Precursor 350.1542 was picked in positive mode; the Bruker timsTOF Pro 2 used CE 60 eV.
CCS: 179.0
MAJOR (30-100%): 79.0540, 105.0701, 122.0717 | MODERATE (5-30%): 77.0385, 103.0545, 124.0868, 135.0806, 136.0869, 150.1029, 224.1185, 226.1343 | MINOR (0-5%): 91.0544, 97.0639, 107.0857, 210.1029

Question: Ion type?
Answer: [M+H]+
Question: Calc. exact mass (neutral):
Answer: 349.1460
Question: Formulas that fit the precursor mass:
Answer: C17H23N3O3S (+2.6 ppm), C18H24NO4P (+7.5 ppm), C14H19N7O4 (-8.4 ppm), C16H22F3NO4 (-9.1 ppm), C14H25ClFN5S (-9.7 ppm); 61 CHNOPSFCl formulas within 10 ppm
Question: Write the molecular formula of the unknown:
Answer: C17H23N3O3S
Question: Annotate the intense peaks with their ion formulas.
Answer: 122.0717 C6H8N3+, 105.0701 C8H9+, 79.0540 C6H7+
Question: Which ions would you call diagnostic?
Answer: 91.0544 = benzyl/tropylium; 77.0385 = phenyl
Question: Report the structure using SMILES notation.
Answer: COc1ccc(C)cc1CS(=O)(=O)Cc1nnc(C2CCC2)n1C
